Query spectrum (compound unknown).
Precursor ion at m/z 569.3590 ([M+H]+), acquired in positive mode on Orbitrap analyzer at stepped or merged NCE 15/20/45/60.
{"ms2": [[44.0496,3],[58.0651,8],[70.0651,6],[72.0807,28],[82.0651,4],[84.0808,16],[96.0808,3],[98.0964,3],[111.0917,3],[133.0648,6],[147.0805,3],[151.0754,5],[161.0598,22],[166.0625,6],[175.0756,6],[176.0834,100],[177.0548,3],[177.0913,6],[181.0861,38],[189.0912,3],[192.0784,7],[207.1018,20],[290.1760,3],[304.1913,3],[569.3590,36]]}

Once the [M+H]+ adduct is accounted for, M = 569.3590 - 1.0073 = 568.3517 Da.
5 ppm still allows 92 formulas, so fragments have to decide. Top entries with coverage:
C26H48N8O4S -0.4 ppm, 100%
C24H50FN6O6P +0.7 ppm, 80%
C33H48N2O6 +0.9 ppm, 100%
C30H49FN2O7 -1.2 ppm, 100%
C31H50F2N2O3S +1.2 ppm, 100%
Parsimony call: C33H48N2O6 (+0.9 ppm, RDBE 11) beats C26H48N8O4S, which covers the fragments equally but needs more heteroatom kinds.
Can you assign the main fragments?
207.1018 C12H15O3+, loss of C21H34N2O3
192.0784 C11H12O3+, loss of C22H37N2O3
181.0861 C10H13O3+, loss of C23H36N2O3
177.0913 C11H13O2+, loss of C22H36N2O4
176.0834 C11H12O2+, loss of C22H37N2O4
161.0598 C10H9O2+, loss of C23H40N2O4
84.0808 C5H10N+, loss of C28H39NO6
72.0807 C4H10N+, loss of C29H39NO6
58.0651 C3H8N+, loss of C30H41NO6
Formula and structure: C33H48N2O6; COc1cc(C=CCCCN2CCCN(CCCC=Cc3cc(OC)c(OC)c(OC)c3)CC2)cc(OC)c1OC
